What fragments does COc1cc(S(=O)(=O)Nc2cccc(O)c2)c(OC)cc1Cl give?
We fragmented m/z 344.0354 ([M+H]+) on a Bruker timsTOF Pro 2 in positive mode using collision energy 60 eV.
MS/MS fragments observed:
[77.0382, 151]; [80.0492, 606]; [81.0350, 303]; [96.0440, 347]; [108.0450, 298]; [109.0527, 999]; [111.0029, 86]; [112.9959, 191]; [124.0411, 483]; [125.9845, 210]; [129.0103, 154].
